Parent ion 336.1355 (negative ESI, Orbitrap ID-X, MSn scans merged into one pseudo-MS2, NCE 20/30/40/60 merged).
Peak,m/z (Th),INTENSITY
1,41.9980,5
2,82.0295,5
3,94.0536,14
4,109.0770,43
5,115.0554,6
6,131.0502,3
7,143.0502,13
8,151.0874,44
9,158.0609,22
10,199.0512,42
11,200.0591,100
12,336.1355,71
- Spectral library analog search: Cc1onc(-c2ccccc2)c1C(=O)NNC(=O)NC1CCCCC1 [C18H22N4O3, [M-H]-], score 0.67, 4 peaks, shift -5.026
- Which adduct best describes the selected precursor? [M-H]-
- Possible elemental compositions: C19H19N3O3 (+0.4 ppm), C7H19F4N9S (+2.2 ppm), C8H22ClF2N7O3 (-3.8 ppm), C12H16FN9O2 (+5.0 ppm); 25 CHNOPSFCl formulas within 5 ppm
- Provide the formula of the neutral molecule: C19H19N3O3
- Key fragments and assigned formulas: 200.0591 C11H8N2O2-; 199.0512 C11H7N2O2-; 158.0609 C10H8NO-; 151.0874 C8H11N2O-; 143.0502 C10H7O-; 109.0770 C6H9N2-; 94.0536 C5H6N2-; 41.9980 CNO-
- Informative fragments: 41.9980 = cyanate
- Proposed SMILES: CCC(=NNC(=O)c1c(-c2ccccc2)noc1C)c1ccc(C)o1
